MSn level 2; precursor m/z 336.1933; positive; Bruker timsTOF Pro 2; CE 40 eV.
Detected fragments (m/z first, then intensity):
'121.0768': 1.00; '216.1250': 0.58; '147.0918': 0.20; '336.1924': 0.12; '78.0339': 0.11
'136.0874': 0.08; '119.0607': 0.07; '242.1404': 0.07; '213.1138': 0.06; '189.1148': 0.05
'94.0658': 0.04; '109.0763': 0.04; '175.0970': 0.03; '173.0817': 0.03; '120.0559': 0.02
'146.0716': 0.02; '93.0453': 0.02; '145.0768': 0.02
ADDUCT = [M+H]+
FORMULA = C18H21N7
RDBE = 12
SMILES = Cc1cc(C)n(-c2cncc(N3CCN(c4ccccn4)CC3)n2)n1
